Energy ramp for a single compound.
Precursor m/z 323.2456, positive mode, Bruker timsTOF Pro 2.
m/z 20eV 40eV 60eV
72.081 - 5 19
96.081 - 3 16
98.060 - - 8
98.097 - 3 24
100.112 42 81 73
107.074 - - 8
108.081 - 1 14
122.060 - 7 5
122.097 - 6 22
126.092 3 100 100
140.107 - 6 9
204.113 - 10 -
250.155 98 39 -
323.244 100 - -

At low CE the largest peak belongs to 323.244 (C17H31N4O2+); by high CE, 126.092 (C7H12NO+) is largest.
adduct	[M+H]+
fragments	250.155 C13H20N3O2+; 204.113 C11H14N3O+; 126.092 C7H12NO+; 122.097 C8H12N+; 108.081 C7H10N+; 100.112 C6H14N+; 98.097 C6H12N+; 96.081 C6H10N+
formula	C17H30N4O2
smiles	CCN(CC)CCN1CCCC(O)(Cc2nc(C3CC3)no2)C1
